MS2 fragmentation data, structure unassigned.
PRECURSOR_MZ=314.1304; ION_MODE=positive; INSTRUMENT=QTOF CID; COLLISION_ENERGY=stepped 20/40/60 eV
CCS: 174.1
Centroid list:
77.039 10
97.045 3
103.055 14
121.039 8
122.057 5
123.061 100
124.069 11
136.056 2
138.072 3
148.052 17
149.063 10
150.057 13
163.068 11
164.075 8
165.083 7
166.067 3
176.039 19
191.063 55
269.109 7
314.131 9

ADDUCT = [M+H]+
NEUTRAL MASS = 313.1227
FRAGMENTS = 191.063 C10H8FN2O+; 176.039 C9H5FN2O+; 123.061 C8H8F+
FORMULA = C17H16FN3O2
RDBE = 11
GROUPS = benzene ring, aryl fluoride
SMILES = Cc1cc(F)ccc1Cc1noc(-c2noc3c2CCCC3)n1
NAME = 3-{3-[(4-fluoro-2-methylphenyl)methyl]-1,2,4-oxadiazol-5-yl}-4,5,6,7-tetrahydro-1,2-benzoxazole
